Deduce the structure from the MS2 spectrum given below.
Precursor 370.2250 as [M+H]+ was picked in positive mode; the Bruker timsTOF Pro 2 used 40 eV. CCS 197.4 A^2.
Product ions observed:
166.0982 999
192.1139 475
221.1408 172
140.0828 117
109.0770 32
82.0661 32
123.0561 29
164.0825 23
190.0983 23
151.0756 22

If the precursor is [M+H]+, then M = 370.2250 - 1.0073 = 369.2177 Da.
Tolerance 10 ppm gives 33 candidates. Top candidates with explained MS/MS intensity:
C17H28FN5O3 +0.3 ppm, 100%
C18H32N3O3P -1.1 ppm, 100%
C20H27N5O2 +3.4 ppm, 100%
Equal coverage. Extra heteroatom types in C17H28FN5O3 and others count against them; C20H27N5O2 stands (+3.4 ppm, RDBE 10).
Sub-formulas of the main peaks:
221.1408 C11H17N4O+, loss of C9H11NO
192.1139 C10H14N3O+, loss of C10H14N2O
166.0982 C8H12N3O+, loss of C12H16N2O
140.0828 C6H10N3O+, loss of C14H18N2O
109.0770 C6H9N2+, loss of C14H19N3O2
Cleavage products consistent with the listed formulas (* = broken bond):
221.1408 *CN1CCN(c2nc(C)cc(OC)n2)CC1
192.1139 *CCN(CC*)c1nc(C)cc(OC)n1
140.0828 *NC(=O)CN1CCN(*)CC1
The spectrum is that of N-(2-ethylphenyl)-2-[4-(4-methoxy-6-methylpyrimidin-2-yl)piperazin-1-yl]acetamide, C20H27N5O2, SMILES CCc1ccccc1NC(=O)CN1CCN(c2nc(C)cc(OC)n2)CC1.
